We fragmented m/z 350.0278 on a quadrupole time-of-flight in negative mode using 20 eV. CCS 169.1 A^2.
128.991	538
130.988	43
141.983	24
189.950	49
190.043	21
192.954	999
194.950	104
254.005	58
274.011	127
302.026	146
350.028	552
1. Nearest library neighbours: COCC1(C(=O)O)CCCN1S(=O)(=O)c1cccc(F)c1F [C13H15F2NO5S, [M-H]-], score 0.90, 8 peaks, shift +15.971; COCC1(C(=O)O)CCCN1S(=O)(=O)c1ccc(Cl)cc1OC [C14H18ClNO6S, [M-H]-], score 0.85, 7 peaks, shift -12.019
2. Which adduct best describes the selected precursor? [M-H]-
3. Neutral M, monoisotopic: 351.0343
4. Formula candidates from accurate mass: C13H15ClFNO5S (+2.1 ppm), C19H7F2NO4 (+2.2 ppm), C16H15Cl2N3S (-3.7 ppm); 116 CHNOPSFCl formulas within 10 ppm
5. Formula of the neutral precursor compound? C13H15ClFNO5S
6. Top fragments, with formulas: 302.026 C12H13ClNO4S-; 274.011 C11H10ClFNO2S-; 254.005 C11H9ClNO2S-; 192.954 C6H3ClFO2S-; 128.991 C6H3ClF-
7. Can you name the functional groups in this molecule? carboxylic acid, methoxy, sulfonamide, benzene ring, pyrrolidine, aryl fluoride, aryl chloride
8. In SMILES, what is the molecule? OC(=O)C1(COC)CCCN1S(=O)(=O)c1cccc(Cl)c1F
